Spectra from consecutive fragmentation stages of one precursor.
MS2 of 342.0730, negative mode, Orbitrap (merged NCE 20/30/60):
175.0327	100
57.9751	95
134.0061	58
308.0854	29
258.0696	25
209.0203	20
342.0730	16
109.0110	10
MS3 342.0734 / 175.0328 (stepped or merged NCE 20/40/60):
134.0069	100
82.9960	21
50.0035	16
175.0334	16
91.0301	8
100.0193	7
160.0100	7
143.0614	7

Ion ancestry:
C17H16N3OS2-, minus C8H9NOS gives C9H7N2S-
{"adduct": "[M-H]-", "formula": "C17H17N3OS2", "smiles": "CC1=C(C(=O)Nc2ccccc2C)C(c2cccs2)NC(=S)N1"}
